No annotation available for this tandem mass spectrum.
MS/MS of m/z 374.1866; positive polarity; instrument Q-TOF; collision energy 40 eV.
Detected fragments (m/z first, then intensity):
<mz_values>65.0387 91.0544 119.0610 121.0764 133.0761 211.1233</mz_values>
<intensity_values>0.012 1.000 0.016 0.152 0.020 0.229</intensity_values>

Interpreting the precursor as [M+H]+ gives M = 374.1866 - 1.0073, i.e. 373.1793 Da.
Taking C23H23N3O2 from the 68 candidates at 10 ppm (+0.8 ppm error, RDBE 14).
Reading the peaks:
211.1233 C14H15N2+, loss of C9H9NO2
121.0764 C7H9N2+, loss of C16H15NO2
91.0544 C7H7+, loss of C16H17N3O2; benzyl/tropylium
What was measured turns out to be O=C(NC1CCCc2c1cnn2Cc1ccccc1)C1Cc2ccccc2O1, i.e. C23H23N3O2.
